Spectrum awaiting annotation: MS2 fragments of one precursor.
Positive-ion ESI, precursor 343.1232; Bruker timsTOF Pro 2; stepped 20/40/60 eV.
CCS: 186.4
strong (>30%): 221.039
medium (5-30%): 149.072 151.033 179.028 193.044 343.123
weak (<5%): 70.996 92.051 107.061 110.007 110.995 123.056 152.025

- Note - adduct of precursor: [M+H]+
- Molecule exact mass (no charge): 342.1150
- Precursor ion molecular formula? C17H19N4O2S+
- Give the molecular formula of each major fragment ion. 221.039 C10H9N2O2S+, 193.044 C9H9N2OS+, 179.028 C8H7N2OS+, 151.033 C7H7N2S+, 149.072 C8H9N2O+
- Peak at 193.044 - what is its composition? C9H9N2OS+
- Neutral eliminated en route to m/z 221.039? C7H10N2
- Molecular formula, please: C17H18N4O2S
- Double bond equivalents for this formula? 11
- Present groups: amide; pyridine; thiazole
- Give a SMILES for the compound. Cc1nc(-c2c(C)noc2C)sc1C(=O)N(C)Cc1ccccn1
